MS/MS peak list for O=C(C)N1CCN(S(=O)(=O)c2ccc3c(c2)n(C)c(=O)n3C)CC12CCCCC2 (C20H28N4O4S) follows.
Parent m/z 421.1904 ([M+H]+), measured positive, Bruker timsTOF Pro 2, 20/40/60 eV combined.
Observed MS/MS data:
196.158 (100, C11H20N2O+), 124.113 (72, C8H14N+), 327.113 (63, C13H19N4O4S+), 161.072 (61, C9H9N2O+), 209.039 (28), 85.076 (23, C4H9N2+), 177.067 (20), 285.102 (17), 95.086 (14, C7H11+), 163.087 (12, C9H11N2O+), 225.034 (11), 137.120 (11, C9H15N+)
Ion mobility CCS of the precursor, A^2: 203.0
